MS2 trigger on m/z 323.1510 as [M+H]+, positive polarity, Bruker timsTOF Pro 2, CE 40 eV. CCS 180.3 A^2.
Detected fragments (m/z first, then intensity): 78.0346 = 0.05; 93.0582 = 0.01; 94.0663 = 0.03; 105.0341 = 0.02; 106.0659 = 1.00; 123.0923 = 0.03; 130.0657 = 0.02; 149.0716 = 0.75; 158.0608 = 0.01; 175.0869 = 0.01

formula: C18H18N4O2
smiles: O=C(NCCc1ccccn1)NCc1cc(-c2ccccc2)on1
